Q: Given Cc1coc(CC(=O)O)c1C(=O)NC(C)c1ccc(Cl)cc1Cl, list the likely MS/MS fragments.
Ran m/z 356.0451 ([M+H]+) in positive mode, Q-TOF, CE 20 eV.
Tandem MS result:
138.055:434 139.039:132 166.051:707 167.039:185 172.992:999 184.061:99 266.998:91 338.035:194 356.046:165
